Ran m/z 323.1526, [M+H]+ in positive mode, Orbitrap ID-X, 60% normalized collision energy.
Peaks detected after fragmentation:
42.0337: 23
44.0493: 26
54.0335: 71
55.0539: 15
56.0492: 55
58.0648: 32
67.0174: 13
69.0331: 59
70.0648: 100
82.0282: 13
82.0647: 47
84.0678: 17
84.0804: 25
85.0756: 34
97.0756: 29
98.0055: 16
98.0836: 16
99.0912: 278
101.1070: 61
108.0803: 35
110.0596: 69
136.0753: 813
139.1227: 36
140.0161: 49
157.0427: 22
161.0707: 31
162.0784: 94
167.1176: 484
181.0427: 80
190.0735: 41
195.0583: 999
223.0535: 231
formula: C15H22N4O2S
smiles: Cc1nc2n(c(=O)c1C)C(CC(=O)N1CCN(C)CC1)CS2
